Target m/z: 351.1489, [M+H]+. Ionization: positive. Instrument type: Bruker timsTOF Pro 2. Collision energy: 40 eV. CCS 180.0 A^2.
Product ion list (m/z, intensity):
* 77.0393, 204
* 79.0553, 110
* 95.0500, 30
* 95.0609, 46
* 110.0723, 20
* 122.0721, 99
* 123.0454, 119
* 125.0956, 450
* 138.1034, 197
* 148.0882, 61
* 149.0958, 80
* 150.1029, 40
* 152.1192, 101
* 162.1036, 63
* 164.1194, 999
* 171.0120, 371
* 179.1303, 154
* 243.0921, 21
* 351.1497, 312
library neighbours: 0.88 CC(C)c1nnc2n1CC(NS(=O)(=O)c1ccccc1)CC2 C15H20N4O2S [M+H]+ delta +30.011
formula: C16H22N4O3S
fragments: 179.1303 C9H15N4+; 171.0120 C7H7O3S+; 164.1194 C9H14N3+; 152.1192 C8H14N3+; 138.1034 C7H12N3+; 122.0721 C6H8N3+; 79.0553 C6H7+; 77.0393 C6H5+
groups: methoxy; sulfonamide; benzene ring
smiles: n1nc2n(c1C(C)C)CC(NS(=O)(=O)c1ccccc1OC)CC2
